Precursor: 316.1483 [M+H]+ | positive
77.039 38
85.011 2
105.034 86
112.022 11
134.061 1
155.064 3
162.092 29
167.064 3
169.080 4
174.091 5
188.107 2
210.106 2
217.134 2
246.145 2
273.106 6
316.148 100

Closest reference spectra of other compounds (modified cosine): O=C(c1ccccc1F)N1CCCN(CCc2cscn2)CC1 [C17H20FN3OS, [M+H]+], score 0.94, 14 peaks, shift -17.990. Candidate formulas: C17H21N3OS (+1.6 ppm), C14H22FN3O2S (-2.1 ppm), C12H16F3N7 (-2.9 ppm), C15H23FNO3P (+3.4 ppm), C11H24Cl2FN5 (+5.5 ppm); 34 CHNOPSFCl formulas within 10 ppm. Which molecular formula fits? C17H21N3OS. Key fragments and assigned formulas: 273.106 C15H17N2OS+, 174.091 C11H12NO+, 169.080 C8H13N2S+, 167.064 C8H11N2S+, 162.092 C10H12NO+, 112.022 C5H6NS+, 105.034 C7H5O+, 77.039 C6H5+. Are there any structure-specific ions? 105.034 = benzoyl, 77.039 = phenyl. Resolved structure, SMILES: O=C(c1ccccc1)N1CCCN(CCc2cscn2)CC1. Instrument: Bruker timsTOF Pro 2. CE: stepped 20/40/60 eV. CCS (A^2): 172.3.
